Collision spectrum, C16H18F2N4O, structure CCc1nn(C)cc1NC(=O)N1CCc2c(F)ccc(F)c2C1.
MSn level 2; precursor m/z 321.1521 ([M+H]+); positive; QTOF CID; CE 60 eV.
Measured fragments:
69.045 22 C3H5N2+
81.045 31
82.053 16 C4H6N2+
83.061 10 C4H7N2+
96.056 17 C4H6N3+
97.040 13 C4H5N2O+
107.025 10 C5H3N2O+
109.076 16 C6H9N2+
110.084 11 C6H10N2+
122.036 12 C5H4N3O+
124.051 100 C5H6N3O+
133.045 14 C9H6F+
135.054 12 C7H7N2O+
136.051 17 C6H6N3O+
137.059 26 C6H7N3O+
152.082 75 C7H10N3O+
